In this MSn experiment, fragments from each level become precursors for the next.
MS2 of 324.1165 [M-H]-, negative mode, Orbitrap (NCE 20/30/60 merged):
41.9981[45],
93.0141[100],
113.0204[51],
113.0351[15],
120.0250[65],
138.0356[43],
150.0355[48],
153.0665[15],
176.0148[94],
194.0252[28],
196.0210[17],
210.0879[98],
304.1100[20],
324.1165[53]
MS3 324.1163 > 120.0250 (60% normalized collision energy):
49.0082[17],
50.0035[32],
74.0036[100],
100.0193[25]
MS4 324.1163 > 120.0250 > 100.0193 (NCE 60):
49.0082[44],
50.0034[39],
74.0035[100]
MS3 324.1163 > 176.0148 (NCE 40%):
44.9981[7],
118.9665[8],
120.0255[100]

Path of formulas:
C15H16F2N3O3- -(C8H13FN2O3)-> C7H3FN- -(FH)-> C7H2N-
C15H16F2N3O3- -(C6H13FN2O)-> C9H3FNO2-
Molecular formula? C15H17F2N3O3. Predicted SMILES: CC1CN(C(=O)CNC(=O)c2ccc(F)cc2F)CC(=O)N1C.
